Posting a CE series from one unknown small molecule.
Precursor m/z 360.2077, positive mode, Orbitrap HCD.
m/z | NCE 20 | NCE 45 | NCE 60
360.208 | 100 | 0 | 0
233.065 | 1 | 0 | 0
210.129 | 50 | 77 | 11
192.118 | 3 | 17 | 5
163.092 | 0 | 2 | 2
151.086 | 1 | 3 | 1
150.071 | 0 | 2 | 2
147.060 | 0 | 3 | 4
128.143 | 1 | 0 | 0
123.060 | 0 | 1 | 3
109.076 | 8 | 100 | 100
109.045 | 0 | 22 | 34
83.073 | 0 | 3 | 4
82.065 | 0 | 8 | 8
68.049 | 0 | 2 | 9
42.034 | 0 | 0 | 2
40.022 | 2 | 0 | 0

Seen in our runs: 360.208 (C20H27FN3O2+) tops the low-energy scan, 109.076 (C6H9N2+) tops the high-energy scan.
- Which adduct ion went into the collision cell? [M+H]+
- Major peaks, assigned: 210.129 C12H17FNO+, 192.118 C12H15FN+, 109.076 C6H9N2+, 109.045 C7H6F+
- Deduce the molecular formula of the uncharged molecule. C20H26FN3O2
- Molecular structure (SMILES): Cc1n[nH]c(C)c1CCC(=O)N1CCC(CO)(Cc2ccc(F)cc2)C1
